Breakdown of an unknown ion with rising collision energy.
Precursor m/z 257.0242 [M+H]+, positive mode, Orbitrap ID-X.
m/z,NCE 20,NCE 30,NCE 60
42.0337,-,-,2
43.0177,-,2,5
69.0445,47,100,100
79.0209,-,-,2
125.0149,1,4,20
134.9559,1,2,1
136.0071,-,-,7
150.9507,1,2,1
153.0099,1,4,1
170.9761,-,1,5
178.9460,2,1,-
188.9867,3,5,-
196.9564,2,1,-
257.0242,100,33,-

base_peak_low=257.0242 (C11H11Cl2N2O+); base_peak_high=69.0445 (C3H5N2+)
{"formula": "C11H10Cl2N2O", "smiles": "OC(Cn1ccnc1)c1ccc(Cl)cc1Cl"}
